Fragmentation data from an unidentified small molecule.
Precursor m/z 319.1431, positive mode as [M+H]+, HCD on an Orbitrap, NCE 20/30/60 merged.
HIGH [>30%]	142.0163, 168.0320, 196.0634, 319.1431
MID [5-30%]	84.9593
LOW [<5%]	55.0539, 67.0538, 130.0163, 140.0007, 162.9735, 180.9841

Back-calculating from [M+H]+, 319.1431 - 1.0073 yields a neutral mass of 318.1358 Da.
Elemental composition C15H19ClN6 (-0.5 ppm, RDBE 9), picked from 23 formulas within 5 ppm.
Breaking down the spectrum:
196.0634 C9H11ClN3+, loss of C6H9N3
168.0320 C7H7ClN3+, loss of C8H13N3
142.0163 C5H5ClN3+, loss of C10H15N3
Answer: C15H19ClN6, Cc1cnc(N(C)C2CCCN(c3ncc(Cl)cn3)C2)nc1
